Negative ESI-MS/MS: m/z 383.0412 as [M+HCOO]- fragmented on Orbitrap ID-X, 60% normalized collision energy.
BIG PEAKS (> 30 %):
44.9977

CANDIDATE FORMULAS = C16H10ClF3N2O (-1.1 ppm), C13H13F3O5S (-1.7 ppm), C18H14Cl2F2 (-3.2 ppm); 59 CHNOPSFCl formulas within 5 ppm
FORMULA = C16H10ClF3N2O
SMILES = O=C(c1nc(Cc2ccc(Cl)cc2)n2ccccc12)C(F)(F)F
